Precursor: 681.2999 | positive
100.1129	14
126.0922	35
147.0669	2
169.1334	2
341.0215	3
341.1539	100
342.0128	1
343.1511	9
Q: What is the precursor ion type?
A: [2M+H]+
Q: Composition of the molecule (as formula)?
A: C16H24N2O4S
Q: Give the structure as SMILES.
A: C1CCC(C)N(C(=O)NCCOc2ccc(S(C)(=O)=O)cc2)C1
Q: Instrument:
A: Bruker timsTOF Pro 2
Q: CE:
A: 40 eV
Q: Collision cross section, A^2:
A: 242.1
